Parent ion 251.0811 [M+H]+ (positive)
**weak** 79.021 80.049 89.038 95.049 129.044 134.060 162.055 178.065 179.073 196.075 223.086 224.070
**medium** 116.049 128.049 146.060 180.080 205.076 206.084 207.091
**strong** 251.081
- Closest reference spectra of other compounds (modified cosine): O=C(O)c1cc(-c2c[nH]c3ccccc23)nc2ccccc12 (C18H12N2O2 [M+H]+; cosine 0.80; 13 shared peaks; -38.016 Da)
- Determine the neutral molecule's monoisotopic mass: 250.0742
- What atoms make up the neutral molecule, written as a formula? C15H10N2O2
- How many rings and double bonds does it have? 12
- Enter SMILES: O=C(O)c1cc(-c2cccnc2)nc2ccccc12
- Instrument: Orbitrap ID-X
- Collision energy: NCE 20/60 merged
